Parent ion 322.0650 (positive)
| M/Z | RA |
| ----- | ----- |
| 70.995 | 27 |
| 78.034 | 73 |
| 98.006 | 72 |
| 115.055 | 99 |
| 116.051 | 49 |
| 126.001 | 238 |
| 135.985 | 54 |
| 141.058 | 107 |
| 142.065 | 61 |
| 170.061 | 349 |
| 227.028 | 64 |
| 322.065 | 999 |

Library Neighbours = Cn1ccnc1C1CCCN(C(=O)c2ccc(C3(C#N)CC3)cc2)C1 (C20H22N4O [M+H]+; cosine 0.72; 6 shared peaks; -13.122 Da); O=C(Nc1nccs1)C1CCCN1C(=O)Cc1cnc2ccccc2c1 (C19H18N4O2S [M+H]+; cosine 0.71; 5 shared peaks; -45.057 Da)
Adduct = [M+H]+
Formula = C17H11N3O2S
Smiles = c1ccc(Oc2cccc(Oc3ncnc4ccsc34)c2)nc1
Name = 2-(3-{thieno[3,2-d]pyrimidin-4-yloxy}phenoxy)pyridine
Instrument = Bruker timsTOF Pro 2
Collision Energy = 20/40/60 eV combined
Ccs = 172.0
